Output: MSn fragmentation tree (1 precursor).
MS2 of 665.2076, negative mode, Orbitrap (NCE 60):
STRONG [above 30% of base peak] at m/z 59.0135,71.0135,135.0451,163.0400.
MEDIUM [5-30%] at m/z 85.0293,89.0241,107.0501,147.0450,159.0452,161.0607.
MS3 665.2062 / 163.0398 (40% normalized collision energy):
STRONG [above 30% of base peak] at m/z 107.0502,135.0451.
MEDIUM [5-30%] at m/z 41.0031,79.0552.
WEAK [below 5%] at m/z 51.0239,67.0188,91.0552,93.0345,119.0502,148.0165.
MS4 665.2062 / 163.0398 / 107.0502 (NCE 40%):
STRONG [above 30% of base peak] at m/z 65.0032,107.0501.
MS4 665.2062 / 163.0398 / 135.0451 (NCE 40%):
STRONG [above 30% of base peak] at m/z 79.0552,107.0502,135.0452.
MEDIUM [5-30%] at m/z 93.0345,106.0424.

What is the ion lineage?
C31H37O16-, minus C22H30O13 gives C9H7O3-, minus C2O2 gives C7H7O-
C31H37O16-, minus C22H30O13 gives C9H7O3-, minus CO gives C8H7O2-
Give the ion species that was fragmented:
[M+HCOO]-
Give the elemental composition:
C30H36O14
What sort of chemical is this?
Terpene glycosides
Please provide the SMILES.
CC1=CC(=O)C2(OC3OC(C)C(O)C(OC(=O)C=Cc4ccccc4)C3O)C=COC(OC3OC(CO)C(O)C(O)C3O)C12
